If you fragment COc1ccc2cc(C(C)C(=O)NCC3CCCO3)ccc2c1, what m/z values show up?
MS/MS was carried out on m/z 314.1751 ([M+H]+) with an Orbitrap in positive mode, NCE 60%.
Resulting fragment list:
dominant (over 30%): 170.0727; 185.0961 | intermediate (5 to 30%): 67.0541; 85.0647; 102.0913; 153.0698; 154.0776; 155.0854 | minor (up to 5%): 43.0179; 57.0699; 84.0807; 129.0698; 142.0777; 156.0568; 169.0648
